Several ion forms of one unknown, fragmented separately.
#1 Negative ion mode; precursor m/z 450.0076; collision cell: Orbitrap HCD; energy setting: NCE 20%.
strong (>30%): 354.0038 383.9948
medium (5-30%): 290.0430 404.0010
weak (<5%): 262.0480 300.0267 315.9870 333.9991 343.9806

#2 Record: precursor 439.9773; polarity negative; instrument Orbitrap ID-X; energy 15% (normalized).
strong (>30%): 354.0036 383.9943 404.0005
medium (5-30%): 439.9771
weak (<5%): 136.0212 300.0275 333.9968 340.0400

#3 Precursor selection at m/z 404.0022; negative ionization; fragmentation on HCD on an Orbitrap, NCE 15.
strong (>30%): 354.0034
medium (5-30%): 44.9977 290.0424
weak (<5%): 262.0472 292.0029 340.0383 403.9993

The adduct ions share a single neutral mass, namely 405.0094 from 450.0076 as [M+HCOO]-, 405.0079 from 439.9773 as [M+Cl]-, 405.0095 from 404.0022 as [M-H]-.
Empirical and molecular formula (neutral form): C16H8F5NO4S
Major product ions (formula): from the [M-H]- precursor, 354.0034 C16H5F5NOS-; 290.0424 C15H7F3NO2-
Name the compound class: Organic oxygen compounds > Organooxygen compounds > Ethers
Best-matching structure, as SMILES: N#Cc1cc(F)cc(Oc2ccc3c(c2C(F)F)C(O)C(F)(F)S3(=O)=O)c1
Compound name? HIF-2alpha-IN-1
